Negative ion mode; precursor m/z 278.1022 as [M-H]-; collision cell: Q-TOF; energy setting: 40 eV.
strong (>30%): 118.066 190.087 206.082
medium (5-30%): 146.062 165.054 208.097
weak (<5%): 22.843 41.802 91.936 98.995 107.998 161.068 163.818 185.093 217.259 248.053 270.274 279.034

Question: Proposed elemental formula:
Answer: C14H17NO5
Question: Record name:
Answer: 4-[3-(methoxymethyl)benzoyl]morpholine-2-carboxylic acid
Question: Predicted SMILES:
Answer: C1COC(C(=O)O)CN1C(=O)c1cccc(COC)c1
